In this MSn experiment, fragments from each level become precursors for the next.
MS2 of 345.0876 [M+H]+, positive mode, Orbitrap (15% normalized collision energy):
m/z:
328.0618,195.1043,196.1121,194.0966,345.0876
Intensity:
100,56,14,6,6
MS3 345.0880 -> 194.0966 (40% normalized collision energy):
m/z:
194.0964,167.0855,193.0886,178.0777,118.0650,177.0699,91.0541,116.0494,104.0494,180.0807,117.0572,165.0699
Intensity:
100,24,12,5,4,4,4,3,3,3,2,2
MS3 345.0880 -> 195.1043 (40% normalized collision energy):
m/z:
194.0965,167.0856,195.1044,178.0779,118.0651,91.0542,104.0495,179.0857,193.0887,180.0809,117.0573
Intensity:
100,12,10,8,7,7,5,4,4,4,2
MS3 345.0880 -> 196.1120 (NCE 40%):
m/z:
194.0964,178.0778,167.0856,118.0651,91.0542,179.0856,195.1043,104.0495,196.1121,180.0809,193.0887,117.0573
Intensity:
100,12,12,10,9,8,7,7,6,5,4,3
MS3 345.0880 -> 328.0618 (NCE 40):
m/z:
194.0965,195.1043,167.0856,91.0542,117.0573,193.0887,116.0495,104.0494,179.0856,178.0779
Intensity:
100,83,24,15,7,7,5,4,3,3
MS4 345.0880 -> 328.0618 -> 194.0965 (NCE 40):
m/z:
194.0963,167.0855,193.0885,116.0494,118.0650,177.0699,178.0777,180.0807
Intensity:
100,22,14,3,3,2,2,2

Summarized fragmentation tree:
C15H16F3N2O2S+ -(CH4F3NO2S)-> C14H12N+
C15H16F3N2O2S+ -(CH3F3NO2S)-> C14H13N+
C15H16F3N2O2S+ -(CH2F3NO2S)-> C14H14N+
C15H16F3N2O2S+ -(H3N)-> C15H13F3NO2S+ -(CHF3O2S)-> C14H12N+
Formula	C15H15F3N2O2S
Smiles	c1cccc(C(N)C(NS(=O)(=O)C(F)(F)F)c2ccccc2)c1
